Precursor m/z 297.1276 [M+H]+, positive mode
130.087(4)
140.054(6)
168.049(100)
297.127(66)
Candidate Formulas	C14H20N2O3S (+2.9 ppm), C6H16F4N6O3 (-5.7 ppm), C9H18F2N6OS (-9.3 ppm); 32 CHNOPSFCl formulas within 10 ppm
Formula	C14H20N2O3S
Precursor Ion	C14H21N2O3S+
Fragments	168.049 C8H10NOS+; 140.054 C7H10NS+; 130.087 C6H12NO2+
Smiles	Cc1nc(CCCC(=O)N2CCC(C(=O)O)CC2)cs1
Name	1-[4-(2-methyl-1,3-thiazol-4-yl)butanoyl]piperidine-4-carboxylic acid
Instrument	Bruker timsTOF Pro 2
Collision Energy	20 eV
Ccs	169.7
